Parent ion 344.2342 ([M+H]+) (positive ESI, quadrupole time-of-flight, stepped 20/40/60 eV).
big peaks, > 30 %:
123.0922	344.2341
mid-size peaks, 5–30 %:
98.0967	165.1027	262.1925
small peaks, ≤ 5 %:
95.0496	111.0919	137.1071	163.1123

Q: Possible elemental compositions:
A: C15H32F3N3S (+0.1 ppm), C20H29N3O2 (+2.8 ppm), C15H29F4N3O (+6.5 ppm), C13H26FN9O (+7.3 ppm); 20 CHNOPSFCl formulas within 10 ppm
Q: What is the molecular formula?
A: C20H29N3O2
Q: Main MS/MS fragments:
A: 262.1925 C15H24N3O+; 165.1027 C9H13N2O+; 123.0922 C7H11N2+; 111.0919 C6H11N2+; 98.0967 C6H12N+
Q: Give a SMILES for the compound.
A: Cc1ccc(C2CCCCCN2C(=O)CCc2c(C)nn(C)c2C)o1
Q: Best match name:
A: 1-[2-(5-methylfuran-2-yl)azepan-1-yl]-3-(1,3,5-trimethyl-1H-pyrazol-4-yl)propan-1-one
